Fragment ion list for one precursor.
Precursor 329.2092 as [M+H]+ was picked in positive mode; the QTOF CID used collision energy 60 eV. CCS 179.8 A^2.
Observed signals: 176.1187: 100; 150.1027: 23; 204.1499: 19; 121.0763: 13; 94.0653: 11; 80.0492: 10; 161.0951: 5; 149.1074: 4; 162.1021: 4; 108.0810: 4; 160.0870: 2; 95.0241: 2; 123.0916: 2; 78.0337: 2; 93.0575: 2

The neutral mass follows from [M+H]+ as 329.2092 - 1.0073 = 328.2019 Da.
We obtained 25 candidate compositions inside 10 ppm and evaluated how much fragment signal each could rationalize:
C14H25FN6O2 -1.2 ppm, 99%
C9H26ClFN10 +1.5 ppm, 60%
C17H24N6O +2.3 ppm, 100%
C15H29N4O2P -2.7 ppm, 99%
C14H28N6OS -7.9 ppm, 99%
Fragment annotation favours C17H24N6O, with a +2.3 ppm error and RDBE of 9.
Fragment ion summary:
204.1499 C12H18N3+, loss of C5H7N3O
176.1187 C10H14N3+, loss of C7H11N3O
162.1021 C9H12N3+, loss of C8H13N3O
150.1027 C8H12N3+, loss of C9H13N3O
149.1074 C9H13N2+, loss of C8H12N4O
121.0763 C7H9N2+, loss of C10H16N4O
80.0492 C5H6N+, loss of C12H19N5O
Give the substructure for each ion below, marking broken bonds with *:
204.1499 *C1CCCN(c2cc(C)nc(CC)n2)C1
121.0763 *c1cc(C)nc(CC)n1
80.0492 *C1CCCN(*)C1
Structure: CCc1nc(C)cc(N2CCCC(n3ccc(C(=O)NC)n3)C2)n1 (C17H24N6O).
Note: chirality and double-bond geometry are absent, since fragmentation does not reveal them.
